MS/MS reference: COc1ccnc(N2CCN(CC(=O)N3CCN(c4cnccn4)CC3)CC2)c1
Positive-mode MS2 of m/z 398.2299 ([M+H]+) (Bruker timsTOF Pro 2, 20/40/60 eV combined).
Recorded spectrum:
strong (>30%): 398.231 177.103 151.087
medium (5-30%): 206.130 125.072 108.045
weak (<5%): 149.072 136.064 108.069 82.066
CCS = 195.9
